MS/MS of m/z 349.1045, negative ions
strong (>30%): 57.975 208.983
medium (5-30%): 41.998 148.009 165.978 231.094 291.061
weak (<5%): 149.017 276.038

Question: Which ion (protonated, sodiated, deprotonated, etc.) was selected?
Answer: [M-H]-
Question: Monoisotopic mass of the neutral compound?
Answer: 350.1123
Question: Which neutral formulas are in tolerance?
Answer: C17H22N2O2S2 (-1.4 ppm), C17H19F5S (-2.8 ppm), C12H22F3O6P (+3.3 ppm), C15H13F3N6O (+4.2 ppm); 53 CHNOPSFCl formulas within 5 ppm
Question: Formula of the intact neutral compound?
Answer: C17H22N2O2S2
Question: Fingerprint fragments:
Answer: 41.998 = cyanate
Question: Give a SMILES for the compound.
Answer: CC1(C)Cc2c(sc3[nH]c(=S)n(C4CCCCC4)c(=O)c23)CO1
Question: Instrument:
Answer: Orbitrap ID-X
Question: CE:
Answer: NCE 60%
